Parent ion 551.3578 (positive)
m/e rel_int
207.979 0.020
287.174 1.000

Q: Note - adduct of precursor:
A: [2M+Na]+
Q: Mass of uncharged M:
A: 264.1838
Q: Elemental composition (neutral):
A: C15H24N2O2
Q: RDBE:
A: 5
Q: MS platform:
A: Bruker timsTOF Pro 2
Q: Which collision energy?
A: stepped 20/40/60 eV
